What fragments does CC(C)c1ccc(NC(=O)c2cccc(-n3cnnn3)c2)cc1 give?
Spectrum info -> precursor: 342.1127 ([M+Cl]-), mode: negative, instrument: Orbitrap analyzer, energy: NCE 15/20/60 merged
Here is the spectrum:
41.0140	29
116.0374	44
117.0453	359
262.0983	129
278.1296	69
306.1357	999	C17H16N5O-
342.1120	81
